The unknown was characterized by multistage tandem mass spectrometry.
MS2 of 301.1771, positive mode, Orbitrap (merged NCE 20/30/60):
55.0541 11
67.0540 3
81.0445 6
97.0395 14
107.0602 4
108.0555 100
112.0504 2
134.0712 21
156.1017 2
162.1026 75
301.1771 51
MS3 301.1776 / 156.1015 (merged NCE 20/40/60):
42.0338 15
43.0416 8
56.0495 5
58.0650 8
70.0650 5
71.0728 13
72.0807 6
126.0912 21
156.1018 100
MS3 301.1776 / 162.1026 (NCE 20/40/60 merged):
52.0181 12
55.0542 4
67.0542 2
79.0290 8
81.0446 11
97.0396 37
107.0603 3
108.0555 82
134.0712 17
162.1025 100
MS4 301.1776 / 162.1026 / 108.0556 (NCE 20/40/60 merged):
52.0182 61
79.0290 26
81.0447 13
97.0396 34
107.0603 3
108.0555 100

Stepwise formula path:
C15H21N6O+, minus C6H9N3O gives C9H12N3+, minus C4H6 gives C5H6N3+
{"adduct": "[M+H]+", "formula": "C15H20N6O", "smiles": "C1(Nc2cc(OCC)ncn2)CCN(c2cnccn2)CC1"}
